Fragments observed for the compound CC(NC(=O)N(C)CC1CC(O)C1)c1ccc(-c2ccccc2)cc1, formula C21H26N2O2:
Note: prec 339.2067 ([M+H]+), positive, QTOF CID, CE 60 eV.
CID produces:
103.0546 8 C8H7+
141.0704 10
153.0703 9 C12H9+
165.0703 100 C13H9+
166.0781 95 C13H10+
178.0783 20 C14H10+
179.0858 31 C14H11+
181.1019 15 C14H13+
CCS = 187.8
